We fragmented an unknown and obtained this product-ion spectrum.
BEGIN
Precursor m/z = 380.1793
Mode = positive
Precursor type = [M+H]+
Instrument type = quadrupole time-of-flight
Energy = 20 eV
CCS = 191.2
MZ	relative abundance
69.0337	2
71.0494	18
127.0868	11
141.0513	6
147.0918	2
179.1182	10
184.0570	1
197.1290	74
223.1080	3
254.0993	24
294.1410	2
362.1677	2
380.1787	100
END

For [M+H]+ the neutral molecule weighs 380.1793 - 1.0073 = 379.1720.
75 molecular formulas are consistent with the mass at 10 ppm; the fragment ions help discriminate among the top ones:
C14H21N9O4 +1.0 ppm, 100%
C12H23F2N9OS +1.6 ppm, 100%
C19H23F2N3O3 +3.4 ppm, 99%
The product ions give C19H23F2N3O3 and C14H21N9O4 the same support; formula: C19H23F2N3O3 (+3.4 ppm, RDBE 9).
Key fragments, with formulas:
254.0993 C13H14F2NO2+, loss of C6H10N2O
179.1182 C10H15N2O+, loss of C9H9F2NO2
141.0513 C8H7F2+, loss of C11H17N3O3
127.0868 C6H11N2O+, loss of C13H13F2NO2
71.0494 C4H7O+, loss of C15H17F2N3O2
Best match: (2S,3S)-N-[2-(2,6-difluorophenyl)ethyl]-2-[1-(2-methoxyethyl)-1H-pyrazol-4-yl]oxolane-3-carboxamide (C19H23F2N3O3), SMILES COCCn1cc(C2OCCC2C(=O)NCCc2c(F)cccc2F)cn1
